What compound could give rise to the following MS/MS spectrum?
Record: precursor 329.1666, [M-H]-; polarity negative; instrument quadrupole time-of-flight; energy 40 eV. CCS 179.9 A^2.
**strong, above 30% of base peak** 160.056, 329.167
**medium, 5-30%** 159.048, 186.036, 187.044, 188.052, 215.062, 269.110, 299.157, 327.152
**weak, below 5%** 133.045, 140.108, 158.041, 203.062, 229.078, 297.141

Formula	C19H23FN2O2
Smiles	CCCC1(CO)CCN(C(=O)c2c[nH]cc2-c2ccc(F)cc2)C1
